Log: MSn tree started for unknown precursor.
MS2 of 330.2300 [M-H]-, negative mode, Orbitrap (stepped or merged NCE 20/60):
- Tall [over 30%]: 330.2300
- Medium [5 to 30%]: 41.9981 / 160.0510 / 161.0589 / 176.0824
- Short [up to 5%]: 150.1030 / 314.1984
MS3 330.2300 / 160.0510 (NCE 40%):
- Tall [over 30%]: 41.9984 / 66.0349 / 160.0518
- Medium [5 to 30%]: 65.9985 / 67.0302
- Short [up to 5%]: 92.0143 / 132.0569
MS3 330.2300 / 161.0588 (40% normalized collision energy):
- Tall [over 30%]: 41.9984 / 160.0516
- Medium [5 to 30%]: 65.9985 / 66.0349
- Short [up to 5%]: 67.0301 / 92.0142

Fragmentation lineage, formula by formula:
C18H28N5O-, minus C10H22N2 gives C8H6N3O-
C18H28N5O-, minus C10H21N2 gives C8H7N3O-
Q: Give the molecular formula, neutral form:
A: C18H29N5O
Q: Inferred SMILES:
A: CC(C)(C)c1ncc(NC(=O)N2CCCC(N3CCCC3)C2)cn1
